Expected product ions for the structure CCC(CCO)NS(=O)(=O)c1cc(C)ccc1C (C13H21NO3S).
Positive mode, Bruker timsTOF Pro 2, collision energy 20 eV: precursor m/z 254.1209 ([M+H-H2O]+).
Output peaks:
|M/Z|RelativeIntensity|
|:-:|:-:|
|70.0638|8|
|77.0373|6|
|103.0548|2|
|105.0693|100|
|123.0805|10|
|169.0282|13|
|169.0328|33|
|226.0893|32|
Ion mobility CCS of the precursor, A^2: 151.8
